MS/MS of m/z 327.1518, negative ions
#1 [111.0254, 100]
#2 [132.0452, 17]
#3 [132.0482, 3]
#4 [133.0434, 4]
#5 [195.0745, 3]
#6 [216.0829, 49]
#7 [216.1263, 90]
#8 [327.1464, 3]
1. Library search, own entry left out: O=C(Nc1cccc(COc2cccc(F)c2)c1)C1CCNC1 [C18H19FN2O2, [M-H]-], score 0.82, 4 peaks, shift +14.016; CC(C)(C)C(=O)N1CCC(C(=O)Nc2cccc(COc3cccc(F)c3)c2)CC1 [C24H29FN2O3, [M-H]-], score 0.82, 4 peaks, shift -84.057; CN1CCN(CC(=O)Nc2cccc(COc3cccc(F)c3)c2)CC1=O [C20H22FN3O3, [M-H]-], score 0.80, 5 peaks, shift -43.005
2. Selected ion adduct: [M-H]-
3. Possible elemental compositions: C20H25O2P (-0.4 ppm), C19H21FN2O2 (+1.1 ppm), C13H27Cl2FN4 (-1.8 ppm), C22H20N2O (+4.6 ppm), C19H24N2OS (-5.7 ppm); 41 CHNOPSFCl formulas within 10 ppm
4. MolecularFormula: C19H21FN2O2
5. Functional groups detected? amide, secondary amine, benzene ring, piperidine, aryl fluoride
6. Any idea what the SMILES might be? O=C(Nc1cccc(COc2cccc(F)c2)c1)C1CCNCC1
7. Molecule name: N-{3-[(3-fluorophenoxy)methyl]phenyl}piperidine-4-carboxamide
8. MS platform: Bruker timsTOF Pro 2
9. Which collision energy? 40 eV
10. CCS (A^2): 196.1
